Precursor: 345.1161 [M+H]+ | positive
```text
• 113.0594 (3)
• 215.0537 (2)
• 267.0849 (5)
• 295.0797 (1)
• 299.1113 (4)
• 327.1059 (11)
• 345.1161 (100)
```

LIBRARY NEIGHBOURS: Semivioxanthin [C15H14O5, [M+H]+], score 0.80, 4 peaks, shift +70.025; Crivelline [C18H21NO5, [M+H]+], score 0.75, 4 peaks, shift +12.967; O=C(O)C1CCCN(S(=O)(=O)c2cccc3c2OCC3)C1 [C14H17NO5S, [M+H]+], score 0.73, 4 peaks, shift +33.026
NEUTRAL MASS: 344.1096
FORMULA: C14H15F3N4O3
NEUTRAL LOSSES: H2O (water) to 327.1059, CH2O2 (formic acid (or H2O + CO)) to 299.1113
NAME: 3-(methoxymethyl)-1-[2-(trifluoromethyl)pyrazolo[1,5-a]pyrazin-4-yl]pyrrolidine-3-carboxylic acid
SMILES: COCC1(C(=O)O)CCN(c2nccn3nc(C(F)(F)F)cc23)C1
INSTRUMENT: Orbitrap ID-X
COLLISION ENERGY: NCE 20
